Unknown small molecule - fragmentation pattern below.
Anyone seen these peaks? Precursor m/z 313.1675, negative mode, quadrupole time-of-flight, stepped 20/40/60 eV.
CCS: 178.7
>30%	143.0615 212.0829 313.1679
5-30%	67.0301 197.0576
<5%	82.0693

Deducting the [M-H]- adduct from the precursor gives 313.1675 + 1.0073 = 314.1748 Da.
Accurate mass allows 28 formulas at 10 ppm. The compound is C17H22N4O2 (+1.6 ppm, 9 rings plus double bonds).
Formulas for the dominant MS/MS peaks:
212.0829 C12H10N3O-, loss of C5H11NO
143.0615 C9H7N2-, loss of C8H14N2O2
67.0301 C3H3N2-, loss of C14H18N2O2
Substructure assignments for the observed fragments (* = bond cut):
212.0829 *C(=O)NC(C)c1cccc(-n2cccn2)c1
143.0615 *c1cccc(-n2cccn2)c1
67.0301 *n1cccn1
The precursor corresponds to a C17H22N4O2 species with structure CC(NC(=O)N1CCCC1CO)c1cccc(-n2cccn2)c1.
